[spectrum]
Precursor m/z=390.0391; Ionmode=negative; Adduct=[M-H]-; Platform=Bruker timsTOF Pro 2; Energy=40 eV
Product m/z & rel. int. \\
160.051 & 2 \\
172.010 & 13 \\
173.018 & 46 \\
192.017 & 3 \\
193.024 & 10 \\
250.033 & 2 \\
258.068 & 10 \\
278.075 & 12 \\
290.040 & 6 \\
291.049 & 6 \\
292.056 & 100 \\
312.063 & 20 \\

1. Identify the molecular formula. C17H14FN3O3S2
2. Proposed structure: CS(=O)(=O)Nc1ccccc1C(=O)Nc1nc(-c2ccccc2F)cs1
